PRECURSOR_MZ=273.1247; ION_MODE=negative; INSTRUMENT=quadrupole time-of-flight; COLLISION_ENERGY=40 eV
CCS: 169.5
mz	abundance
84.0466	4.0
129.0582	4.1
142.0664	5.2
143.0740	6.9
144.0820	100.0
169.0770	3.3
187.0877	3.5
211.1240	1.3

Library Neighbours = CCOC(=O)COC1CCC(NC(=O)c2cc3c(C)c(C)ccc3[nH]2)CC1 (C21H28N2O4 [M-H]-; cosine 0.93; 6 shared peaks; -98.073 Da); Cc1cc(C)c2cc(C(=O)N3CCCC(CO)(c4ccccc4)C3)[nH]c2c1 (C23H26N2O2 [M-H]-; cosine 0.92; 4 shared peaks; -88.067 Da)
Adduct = [M-H]-
Neutral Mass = 274.1317
Formula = C15H18N2O3
Name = 4-[(4,5-dimethyl-1H-indol-2-yl)formamido]butanoic acid
Smiles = Cc1ccc2[nH]c(C(=O)NCCCC(=O)O)cc2c1C
